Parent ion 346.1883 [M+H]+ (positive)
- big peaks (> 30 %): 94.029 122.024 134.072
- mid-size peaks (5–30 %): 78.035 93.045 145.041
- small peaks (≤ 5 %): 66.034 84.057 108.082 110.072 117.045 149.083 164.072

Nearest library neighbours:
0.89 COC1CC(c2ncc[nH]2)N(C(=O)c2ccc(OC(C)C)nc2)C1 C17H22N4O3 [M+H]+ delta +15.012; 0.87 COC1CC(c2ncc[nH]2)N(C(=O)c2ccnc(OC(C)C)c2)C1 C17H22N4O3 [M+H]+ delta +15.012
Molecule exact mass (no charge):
345.1801
Give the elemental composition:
C17H23N5O3
Fragmentation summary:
134.072 C7H8N3+; 122.024 C6H4NO2+; 94.029 C5H4NO+
Annotation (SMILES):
COC1CC(c2nc(C)n[nH]2)N(C(=O)c2ccnc(OC(C)C)c2)C1
Instrument:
Bruker timsTOF Pro 2
CE:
60 eV
CCS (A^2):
190.1
